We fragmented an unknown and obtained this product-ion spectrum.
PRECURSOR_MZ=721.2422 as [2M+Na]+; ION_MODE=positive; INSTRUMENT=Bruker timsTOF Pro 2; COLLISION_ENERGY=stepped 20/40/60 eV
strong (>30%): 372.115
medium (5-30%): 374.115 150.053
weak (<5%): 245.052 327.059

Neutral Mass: 349.1260
Precursor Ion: C34H40F2N6NaO4S2+
Fragments: 372.115 C17H20FN3NaO2S+, 150.053 C6H9NNaO2+
Formula: C17H20FN3O2S
Rdbe: 9
Groups: amide; benzene ring; thiazole; aryl fluoride
Smiles: CCNC(=O)CCC(=O)Nc1nc(C)c(Cc2ccc(F)cc2)s1
